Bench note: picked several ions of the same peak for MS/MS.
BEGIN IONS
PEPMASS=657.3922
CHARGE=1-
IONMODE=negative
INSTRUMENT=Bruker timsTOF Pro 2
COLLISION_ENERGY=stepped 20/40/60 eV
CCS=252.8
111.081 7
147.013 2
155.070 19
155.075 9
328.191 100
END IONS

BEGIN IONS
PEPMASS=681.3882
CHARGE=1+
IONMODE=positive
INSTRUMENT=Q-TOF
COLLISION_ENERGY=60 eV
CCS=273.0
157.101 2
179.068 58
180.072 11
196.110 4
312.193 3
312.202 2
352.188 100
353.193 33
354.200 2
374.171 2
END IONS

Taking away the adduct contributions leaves 329.1997 from 657.3922 as [2M-H]-; 329.1995 from 681.3882 as [2M+Na]+.
Identify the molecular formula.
C20H27NO3
Product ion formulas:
from the [2M-H]- precursor, 328.191 C20H26NO3-, 155.075 C11H9N-, 155.070 C8H11O3-, 111.081 C7H11O-
Suggested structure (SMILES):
c1cccc(C2CC3CN(C(=O)C(CC(=O)O)CC(C)C)CC32)c1
